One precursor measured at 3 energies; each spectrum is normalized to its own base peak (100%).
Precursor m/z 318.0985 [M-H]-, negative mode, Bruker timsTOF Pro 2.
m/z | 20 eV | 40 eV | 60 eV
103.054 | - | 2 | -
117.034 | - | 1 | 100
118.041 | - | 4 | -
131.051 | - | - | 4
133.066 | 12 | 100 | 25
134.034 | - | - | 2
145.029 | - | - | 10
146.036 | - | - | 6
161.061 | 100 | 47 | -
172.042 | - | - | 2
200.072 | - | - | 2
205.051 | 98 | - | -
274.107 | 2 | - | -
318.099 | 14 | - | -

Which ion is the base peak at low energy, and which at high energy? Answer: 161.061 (C10H9O2-) and 117.034 (C8H5O-), respectively.
{"fragments": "161.061 C10H9O2-, 145.029 C9H5O2-, 133.066 C9H9O-, 117.034 C8H5O-", "formula": "C16H17NO6", "smiles": "COc1cccc2c(C)c(C(=O)N3CCOCC3C(=O)O)oc12", "name": "4-(7-methoxy-3-methyl-1-benzofuran-2-carbonyl)morpholine-3-carboxylic acid"}
